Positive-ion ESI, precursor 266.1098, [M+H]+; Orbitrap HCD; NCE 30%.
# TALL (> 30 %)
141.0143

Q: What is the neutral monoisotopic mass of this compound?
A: 265.1027
Q: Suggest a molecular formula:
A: C13H13F2N3O
Q: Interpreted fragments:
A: 141.0143 C7H3F2O+
Q: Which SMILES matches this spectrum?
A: CCc1[nH]nc(NC(=O)c2c(F)cccc2F)c1C
